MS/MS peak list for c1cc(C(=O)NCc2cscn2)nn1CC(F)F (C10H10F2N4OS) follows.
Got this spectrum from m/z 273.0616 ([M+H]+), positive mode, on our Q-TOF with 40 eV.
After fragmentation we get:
70.996=12%
95.025=3% "C4H3N2O+"
98.006=53%
108.033=2% "C5H4N2O+"
139.031=7% "C6H4FN2O+"
159.037=100% "C6H5F2N2O+"
256.036=3% "C10H8F2N3OS+"
Ion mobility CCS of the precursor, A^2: 158.4
